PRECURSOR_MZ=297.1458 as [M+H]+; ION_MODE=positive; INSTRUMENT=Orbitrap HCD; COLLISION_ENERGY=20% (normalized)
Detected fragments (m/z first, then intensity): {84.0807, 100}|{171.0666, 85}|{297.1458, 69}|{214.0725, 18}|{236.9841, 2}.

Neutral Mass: 296.1386
Formula: C15H16N6O
Smiles: N1(C)CCCC1c1nc(-c2ccnc(-n3ccnc3)c2)no1
